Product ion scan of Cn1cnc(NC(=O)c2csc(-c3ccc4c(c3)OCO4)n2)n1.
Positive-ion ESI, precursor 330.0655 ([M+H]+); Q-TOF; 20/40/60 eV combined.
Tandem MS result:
big peaks (30-100%) at m/z 153.0015 / 160.0398 / 204.0120 / 232.0065.
mid-size peaks (5-30%) at m/z 146.0233 / 147.0322 / 234.0026 / 312.0537 / 330.0684.
small peaks (0-5%) at m/z 142.0440 / 146.0059 / 170.0398.
Ion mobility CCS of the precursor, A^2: 176.9
